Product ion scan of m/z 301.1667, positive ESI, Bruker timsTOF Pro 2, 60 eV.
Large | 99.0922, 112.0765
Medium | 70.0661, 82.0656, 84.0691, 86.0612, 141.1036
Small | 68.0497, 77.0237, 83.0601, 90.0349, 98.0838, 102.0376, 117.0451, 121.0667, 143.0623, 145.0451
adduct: [M+H]+
formula: C16H20N4O2
smiles: CC(=O)N1CCN(CCC(=O)Nc2ccccc2C#N)CC1
